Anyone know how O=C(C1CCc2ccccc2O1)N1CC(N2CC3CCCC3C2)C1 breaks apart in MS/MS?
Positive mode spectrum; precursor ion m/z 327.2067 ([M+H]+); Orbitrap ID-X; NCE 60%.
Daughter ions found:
strong (>30%): 150.1276 [C10H16N+]
medium (5-30%): 56.0492 [C3H6N+] 68.0491 [C4H6N+] 70.0648 [C4H8N+] 81.0696 [C6H9+] 93.0696 [C7H9+] 95.0853 [C7H11+] 105.0696 [C8H9+] 124.1119 [C8H14N+] 133.0647 [C9H9O+]
weak (<5%): 58.0649 [C3H8N+] 67.0539 [C5H7+]
